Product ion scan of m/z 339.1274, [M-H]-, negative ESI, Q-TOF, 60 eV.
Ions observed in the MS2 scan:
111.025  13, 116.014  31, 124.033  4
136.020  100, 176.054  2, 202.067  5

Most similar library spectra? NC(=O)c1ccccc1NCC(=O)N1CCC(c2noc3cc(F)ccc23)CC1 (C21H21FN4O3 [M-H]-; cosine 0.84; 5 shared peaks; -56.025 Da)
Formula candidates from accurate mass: C10H19ClF2N8O (+2.5 ppm), C18H17FN4O2 (+3.3 ppm), C17H21FO6 (+7.2 ppm), C13H26ClN2O4P (+8.2 ppm); 59 CHNOPSFCl formulas within 10 ppm
Composition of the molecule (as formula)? C18H17FN4O2
What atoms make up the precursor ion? C18H16FN4O2-
Note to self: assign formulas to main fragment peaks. 136.020 C7H3FNO-, 116.014 C7H2NO-
Q: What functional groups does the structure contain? amide, benzene ring, piperidine, pyrimidine, aryl fluoride
What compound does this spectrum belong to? 1-[4-(6-fluoro-1,2-benzoxazol-3-yl)piperidin-1-yl]-2-(pyrimidin-5-yl)ethan-1-one
Identify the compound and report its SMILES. O=C(Cc1cncnc1)N1CCC(c2noc3cc(F)ccc23)CC1
